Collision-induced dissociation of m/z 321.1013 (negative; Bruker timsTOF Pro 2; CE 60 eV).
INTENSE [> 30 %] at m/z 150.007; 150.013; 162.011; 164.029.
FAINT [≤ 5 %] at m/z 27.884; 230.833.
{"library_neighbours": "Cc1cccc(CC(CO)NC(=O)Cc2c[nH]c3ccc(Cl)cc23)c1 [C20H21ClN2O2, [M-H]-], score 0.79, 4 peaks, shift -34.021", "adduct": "[M-H]-", "formula": "C16H19ClN2O3", "fragments": "162.011 C9H5ClN-; 150.013 C8H5ClN-", "rdbe": "8", "name": "2-(5-chloro-1H-indol-3-yl)-N-[(4-hydroxyoxan-4-yl)methyl]acetamide", "smiles": "O=C(Cc1c[nH]c2ccc(Cl)cc12)NCC1(O)CCOCC1"}
